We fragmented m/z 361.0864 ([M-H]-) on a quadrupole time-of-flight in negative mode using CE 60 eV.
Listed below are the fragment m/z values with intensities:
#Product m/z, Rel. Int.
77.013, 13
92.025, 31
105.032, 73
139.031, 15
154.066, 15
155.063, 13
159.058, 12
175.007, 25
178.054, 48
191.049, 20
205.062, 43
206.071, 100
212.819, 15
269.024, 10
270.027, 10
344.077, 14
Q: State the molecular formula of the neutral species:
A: C20H15ClN4O
Q: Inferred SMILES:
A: Cc1ccc(C(=O)Nc2c(-c3ccc(Cl)cc3)nc3ncccn23)cc1
